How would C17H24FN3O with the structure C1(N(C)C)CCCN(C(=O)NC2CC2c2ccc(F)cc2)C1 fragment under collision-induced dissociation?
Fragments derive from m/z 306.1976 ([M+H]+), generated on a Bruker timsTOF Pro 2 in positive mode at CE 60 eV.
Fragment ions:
67.055 6
82.029 3
82.065 10
84.081 100
97.076 3
109.045 13
111.092 4
112.076 3
112.100 6
115.054 18
133.045 10
135.061 9
